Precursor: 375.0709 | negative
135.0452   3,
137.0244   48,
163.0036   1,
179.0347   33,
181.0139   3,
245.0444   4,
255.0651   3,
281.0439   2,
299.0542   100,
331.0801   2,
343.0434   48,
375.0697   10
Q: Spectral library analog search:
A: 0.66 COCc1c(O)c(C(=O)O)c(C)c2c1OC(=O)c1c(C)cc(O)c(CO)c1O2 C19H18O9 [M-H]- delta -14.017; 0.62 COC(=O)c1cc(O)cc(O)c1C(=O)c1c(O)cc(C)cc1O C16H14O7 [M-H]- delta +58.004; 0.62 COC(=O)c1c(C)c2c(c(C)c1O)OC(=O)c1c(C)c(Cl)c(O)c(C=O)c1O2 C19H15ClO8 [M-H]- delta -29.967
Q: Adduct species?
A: [M-H]-
Q: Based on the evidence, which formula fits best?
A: C18H16O9
Q: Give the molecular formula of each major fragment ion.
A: 343.0434 C17H11O8-, 299.0542 C16H11O6-, 137.0244 C7H5O3-
Q: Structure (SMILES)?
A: COCc1c(O)c(C(=O)O)c(C)c2c1OC(=O)c1c(C)cc(O)c(O)c1O2
Q: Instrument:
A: Orbitrap ID-X
Q: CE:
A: NCE 20
